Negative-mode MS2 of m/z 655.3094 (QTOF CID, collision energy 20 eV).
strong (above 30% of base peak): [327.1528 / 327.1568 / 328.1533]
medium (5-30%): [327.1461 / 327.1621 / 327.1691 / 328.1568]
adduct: [2M-H]-
neutral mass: 328.1587
formula: C19H21FN2O2
